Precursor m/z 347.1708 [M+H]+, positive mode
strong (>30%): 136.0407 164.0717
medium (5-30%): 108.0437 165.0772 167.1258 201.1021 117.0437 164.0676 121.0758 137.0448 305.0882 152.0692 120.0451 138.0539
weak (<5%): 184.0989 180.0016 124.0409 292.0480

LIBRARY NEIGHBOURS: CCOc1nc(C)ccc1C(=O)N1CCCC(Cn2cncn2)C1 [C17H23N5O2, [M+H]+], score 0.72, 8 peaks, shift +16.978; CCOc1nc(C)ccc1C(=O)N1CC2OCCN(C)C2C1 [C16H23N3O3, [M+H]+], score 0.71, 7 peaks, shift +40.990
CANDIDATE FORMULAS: C17H22N4O4 (-1.7 ppm), C10H27FN6O2S2 (+4.1 ppm), C13H18N10O2 (+6.1 ppm); 56 CHNOPSFCl formulas within 10 ppm
FORMULA: C17H22N4O4
PRECURSOR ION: C17H23N4O4+
RDBE: 9
GROUPS: amide, imide, urea, pyridine
SMILES: CCOc1nc(C)ccc1C(=O)NCC1CCCC12NC(=O)NC2=O
INSTRUMENT: Bruker timsTOF Pro 2
COLLISION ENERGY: 40 eV
CCS: 242.8
